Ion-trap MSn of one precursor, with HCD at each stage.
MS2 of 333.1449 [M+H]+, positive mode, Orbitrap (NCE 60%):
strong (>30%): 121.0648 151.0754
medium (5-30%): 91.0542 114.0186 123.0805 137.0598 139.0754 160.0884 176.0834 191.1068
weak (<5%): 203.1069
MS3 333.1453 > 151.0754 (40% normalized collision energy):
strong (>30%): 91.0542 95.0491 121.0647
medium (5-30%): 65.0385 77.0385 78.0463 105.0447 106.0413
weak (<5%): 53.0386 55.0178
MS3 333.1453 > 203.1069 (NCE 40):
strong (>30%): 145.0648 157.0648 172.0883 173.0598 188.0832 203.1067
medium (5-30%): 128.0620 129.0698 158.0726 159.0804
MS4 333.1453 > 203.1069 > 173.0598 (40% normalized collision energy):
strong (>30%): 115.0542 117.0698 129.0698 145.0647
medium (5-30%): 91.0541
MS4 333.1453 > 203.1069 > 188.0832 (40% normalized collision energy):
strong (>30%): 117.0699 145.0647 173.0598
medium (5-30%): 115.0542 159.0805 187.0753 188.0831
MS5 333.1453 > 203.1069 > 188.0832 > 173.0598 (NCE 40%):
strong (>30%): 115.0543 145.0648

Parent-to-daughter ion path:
C17H21N2O5+ -(C8H10N2O3)-> C9H11O2+
C17H21N2O5+ -(C4H6N2O3)-> C13H15O2+ -(C2H6)-> C11H9O2+
C17H21N2O5+ -(C4H6N2O3)-> C13H15O2+ -(CH3)-> C12H12O2+ -(CH3)-> C11H9O2+
{"formula": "C17H20N2O5", "smiles": "c1c(OC)ccc(OC)c1C1CCCN1Cc1nc(C(=O)O)co1"}
